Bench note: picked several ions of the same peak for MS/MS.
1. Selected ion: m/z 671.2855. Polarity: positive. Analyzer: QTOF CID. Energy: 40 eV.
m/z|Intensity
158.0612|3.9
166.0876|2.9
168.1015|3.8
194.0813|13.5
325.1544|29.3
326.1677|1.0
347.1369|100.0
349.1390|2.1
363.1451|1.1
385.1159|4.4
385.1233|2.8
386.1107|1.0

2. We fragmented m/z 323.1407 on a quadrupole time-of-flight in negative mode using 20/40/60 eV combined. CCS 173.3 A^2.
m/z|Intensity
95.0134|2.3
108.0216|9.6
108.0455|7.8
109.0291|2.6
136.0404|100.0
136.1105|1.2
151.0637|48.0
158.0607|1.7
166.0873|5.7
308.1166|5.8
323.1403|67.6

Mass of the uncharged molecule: 324.1481 from 671.2855 as [2M+Na]+, 324.1480 from 323.1407 as [M-H]-.
Chemical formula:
C19H20N2O3
Main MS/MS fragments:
from the [2M+Na]+ precursor, 347.1369 C19H20N2NaO3+, 194.0813 C10H12NO3+, 168.1015 C9H14NO2+, 158.0612 C10H8NO+
What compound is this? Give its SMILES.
COc1ccc(N(C)C(=O)c2c(C)[nH]c3ccccc23)cc1OC
